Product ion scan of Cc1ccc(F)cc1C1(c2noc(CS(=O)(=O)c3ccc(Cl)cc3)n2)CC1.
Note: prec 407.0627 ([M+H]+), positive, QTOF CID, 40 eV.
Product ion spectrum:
Peak | m/z | norm. int. | assignment
:-: | :-: | :-: | :-:
1 | 109.045 | 524 | C7H6F+
2 | 111.000 | 356 | C6H4Cl+
3 | 147.061 | 178 | C10H8F+
4 | 149.077 | 467 | C10H10F+
5 | 162.071 | 161 | 
6 | 164.087 | 382 | 
7 | 174.073 | 223 | 
8 | 176.075 | 243 | 
9 | 189.083 | 359 | C11H10FN2+
10 | 190.090 | 426 | 
11 | 191.098 | 999 | C11H12FN2+
12 | 217.078 | 357 | 
Collision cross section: 193.4
